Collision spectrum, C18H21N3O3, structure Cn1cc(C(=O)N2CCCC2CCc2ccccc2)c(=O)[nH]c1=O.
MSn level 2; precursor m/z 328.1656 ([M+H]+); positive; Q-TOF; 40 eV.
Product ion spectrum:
91.055 12 C7H7+
117.071 12 C9H9+
153.030 100 C6H5N2O3+
171.041 3
176.144 4 C12H18N+
CCS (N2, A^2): 169.9
